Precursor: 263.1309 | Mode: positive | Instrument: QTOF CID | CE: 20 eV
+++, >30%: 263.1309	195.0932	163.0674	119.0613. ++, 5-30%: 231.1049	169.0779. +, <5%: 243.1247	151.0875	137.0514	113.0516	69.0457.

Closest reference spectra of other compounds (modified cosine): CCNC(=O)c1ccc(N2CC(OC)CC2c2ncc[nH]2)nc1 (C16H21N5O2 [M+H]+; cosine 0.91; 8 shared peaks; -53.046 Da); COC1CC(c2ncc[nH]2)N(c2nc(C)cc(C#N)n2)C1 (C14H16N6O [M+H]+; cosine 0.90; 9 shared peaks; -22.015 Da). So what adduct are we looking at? [M+H]+. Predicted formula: C13H15FN4O. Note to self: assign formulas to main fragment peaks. 231.1049 C12H12FN4+; 195.0932 C10H12FN2O+; 169.0779 C8H10FN2O+; 163.0674 C9H8FN2+. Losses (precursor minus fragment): CH4O (methanol) to 231.1049. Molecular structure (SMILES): COC1CC(c2ncc[nH]2)N(c2ncccc2F)C1.
